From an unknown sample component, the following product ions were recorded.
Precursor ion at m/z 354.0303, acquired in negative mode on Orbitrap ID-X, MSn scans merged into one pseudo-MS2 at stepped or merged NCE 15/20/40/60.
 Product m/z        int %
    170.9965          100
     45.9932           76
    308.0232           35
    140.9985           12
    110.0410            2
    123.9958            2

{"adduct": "[M+HCOO]-", "formula": "C13H9ClFN3O3", "smiles": "O=C(Nc1ccc(F)cc1)Nc1ccc(Cl)c([N+](=O)[O-])c1", "name": "DTHIB"}
